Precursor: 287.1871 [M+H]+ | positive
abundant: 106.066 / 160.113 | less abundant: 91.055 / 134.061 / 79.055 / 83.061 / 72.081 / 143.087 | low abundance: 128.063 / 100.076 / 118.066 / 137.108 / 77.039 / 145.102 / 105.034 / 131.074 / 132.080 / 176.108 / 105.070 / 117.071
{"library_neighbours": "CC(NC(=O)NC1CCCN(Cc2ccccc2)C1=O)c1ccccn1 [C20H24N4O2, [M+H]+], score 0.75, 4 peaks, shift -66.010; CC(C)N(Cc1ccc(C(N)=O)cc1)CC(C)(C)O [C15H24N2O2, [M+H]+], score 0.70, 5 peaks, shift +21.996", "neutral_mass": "286.1794", "candidate_formulas": "C16H22N4O (+1.6 ppm), C14H27N2O2P (-4.2 ppm), C15H27ClN2O (-4.8 ppm), C10H24F2N4O3 (-6.4 ppm), C9H19FN10 (+7.0 ppm); 10 CHNOPSFCl formulas within 10 ppm", "formula": "C16H22N4O", "precursor_ion": "C16H23N4O+", "smiles": "Cc1cnn(C(C)C(C)NC(C(N)=O)c2ccccc2)c1", "name": "2-{[3-(4-methyl-1H-pyrazol-1-yl)butan-2-yl]amino}-2-phenylacetamide", "instrument": "Bruker timsTOF Pro 2", "collision_energy": "40 eV", "ccs": "166.4"}
